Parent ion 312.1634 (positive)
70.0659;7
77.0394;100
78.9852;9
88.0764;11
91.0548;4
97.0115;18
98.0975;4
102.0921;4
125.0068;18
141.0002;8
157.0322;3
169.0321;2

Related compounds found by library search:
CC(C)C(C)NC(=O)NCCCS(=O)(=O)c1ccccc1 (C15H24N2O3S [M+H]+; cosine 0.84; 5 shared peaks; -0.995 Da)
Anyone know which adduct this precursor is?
[M+H]+
Mass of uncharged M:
311.1555
Which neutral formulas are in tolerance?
C14H19F2N5O (+1.1 ppm), C16H25NO3S (+2.0 ppm), C11H26ClN5OS (+4.7 ppm), C12H25NO8 (-6.1 ppm), C14H24F3NOS (+9.8 ppm); 24 CHNOPSFCl formulas within 10 ppm
Proposed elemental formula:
C16H25NO3S
Do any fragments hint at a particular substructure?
77.0394 = phenyl
Identify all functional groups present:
sulfone; methoxy; tertiary amine; benzene ring
Predicted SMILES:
c1ccccc1S(=O)(=O)CCN(CCOC)C1CCCC1
Compound:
N-[2-(benzenesulfonyl)ethyl]-N-(2-methoxyethyl)cyclopentanamine
MS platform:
Bruker timsTOF Pro 2
CE:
60 eV
Collision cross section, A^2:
168.2
